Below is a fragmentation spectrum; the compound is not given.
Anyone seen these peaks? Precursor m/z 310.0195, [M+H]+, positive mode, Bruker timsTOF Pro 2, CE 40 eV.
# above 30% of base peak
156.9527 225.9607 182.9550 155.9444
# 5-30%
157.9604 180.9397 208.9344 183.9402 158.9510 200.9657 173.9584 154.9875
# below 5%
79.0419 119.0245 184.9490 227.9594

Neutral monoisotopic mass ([M+H]+): 310.0195 - 1.0073 = 309.0122 Da
The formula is C12H12BrN3O2 (+3.0 ppm, RDBE 8).
So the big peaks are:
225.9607 C7H5BrN3O+, loss of C5H8O
208.9344 C7H2BrN2O+, loss of C5H11NO
157.9604 C5H5BrN+, loss of C7H8N2O2
156.9527 C5H4BrN+, loss of C7H9N2O2
155.9444 C5H3BrN+, loss of C7H10N2O2
79.0419 C5H5N+, loss of C7H8BrN2O2
Explained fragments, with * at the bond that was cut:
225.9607 *c1noc(-c2cncc(Br)c2)n1
157.9604 *c1cncc(Br)c1
156.9527 *c1cncc(Br)c1
155.9444 *c1cncc(Br)c1
The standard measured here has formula C12H12BrN3O2 and structure Brc1cncc(-c2nc(C3CCOCC3)no2)c1.
